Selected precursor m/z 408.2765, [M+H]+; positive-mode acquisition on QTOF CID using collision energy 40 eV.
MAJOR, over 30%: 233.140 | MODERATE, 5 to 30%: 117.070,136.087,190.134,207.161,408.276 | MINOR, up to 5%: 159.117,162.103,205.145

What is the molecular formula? C24H33N5O
Candidate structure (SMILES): Cc1cc(N2CCC(NC(=O)NCC3(C)CCCc4ccccc43)CC2)nc(C)n1
